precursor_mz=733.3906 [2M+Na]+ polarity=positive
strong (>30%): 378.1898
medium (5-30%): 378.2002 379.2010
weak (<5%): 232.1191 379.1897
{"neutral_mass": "355.2008", "formula": "C19H25N5O2", "groups": "amide, lactam, pyridine, imidazole", "smiles": "Cc1cncc(CCC(=O)NC2CCC(=O)N(C)C2c2nccn2C)c1", "instrument": "Bruker timsTOF Pro 2", "collision_energy": "60 eV", "ccs": "272.6"}
